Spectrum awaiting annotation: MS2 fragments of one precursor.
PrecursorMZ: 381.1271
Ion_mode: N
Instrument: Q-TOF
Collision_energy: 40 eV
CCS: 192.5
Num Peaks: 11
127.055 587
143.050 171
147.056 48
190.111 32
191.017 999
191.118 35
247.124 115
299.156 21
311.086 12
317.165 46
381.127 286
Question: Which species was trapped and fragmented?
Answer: [M-H]-
Question: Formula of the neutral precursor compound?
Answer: C21H22N2O3S
Question: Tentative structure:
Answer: CCCC(=O)Nc1cccc(NS(=O)(=O)c2ccc3ccccc3c2)c1C
